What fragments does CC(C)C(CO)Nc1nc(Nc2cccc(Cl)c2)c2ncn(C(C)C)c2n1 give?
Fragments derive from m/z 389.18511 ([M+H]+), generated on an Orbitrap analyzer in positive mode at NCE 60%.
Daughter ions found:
45.03342 43 C2H5O+
69.06968 61 C5H9+
109.05072 79
134.04605 96
219.04370 52
244.03905 398 C11H7ClN5+
261.06564 999 C11H10ClN6+
273.06601 80 C12H10ClN6+
